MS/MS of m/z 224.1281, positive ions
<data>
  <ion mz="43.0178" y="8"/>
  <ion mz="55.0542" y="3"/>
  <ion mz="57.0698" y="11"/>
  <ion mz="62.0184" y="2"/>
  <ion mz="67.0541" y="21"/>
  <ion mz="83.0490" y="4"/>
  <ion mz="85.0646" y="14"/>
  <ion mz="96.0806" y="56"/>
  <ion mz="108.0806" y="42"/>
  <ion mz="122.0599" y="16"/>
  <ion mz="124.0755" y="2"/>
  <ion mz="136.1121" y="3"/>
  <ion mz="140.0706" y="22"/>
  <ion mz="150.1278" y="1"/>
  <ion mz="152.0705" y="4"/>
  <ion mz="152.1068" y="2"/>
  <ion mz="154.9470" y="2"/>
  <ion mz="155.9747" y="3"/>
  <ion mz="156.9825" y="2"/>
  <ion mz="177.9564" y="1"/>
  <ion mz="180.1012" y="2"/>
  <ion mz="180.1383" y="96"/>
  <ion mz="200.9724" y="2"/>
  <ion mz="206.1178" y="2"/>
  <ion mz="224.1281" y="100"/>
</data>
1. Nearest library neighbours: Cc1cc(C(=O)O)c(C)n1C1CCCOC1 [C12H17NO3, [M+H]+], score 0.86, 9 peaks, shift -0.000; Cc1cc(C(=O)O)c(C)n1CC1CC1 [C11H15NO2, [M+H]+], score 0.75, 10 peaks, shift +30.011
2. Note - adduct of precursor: [M+H]+
3. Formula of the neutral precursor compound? C12H17NO3
4. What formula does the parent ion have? C12H18NO3+
5. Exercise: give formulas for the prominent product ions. 180.1383 C11H18NO+, 140.0706 C7H10NO2+, 122.0599 C7H8NO+, 108.0806 C7H10N+, 96.0806 C6H10N+, 85.0646 C5H9O+, 67.0541 C5H7+, 57.0698 C4H9+
6. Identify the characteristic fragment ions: 57.0698 = butyl cation
7. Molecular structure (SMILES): Cc1cc(C(=O)O)c(C)n1C1CCOCC1
8. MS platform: Orbitrap ID-X
9. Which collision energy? NCE 20%
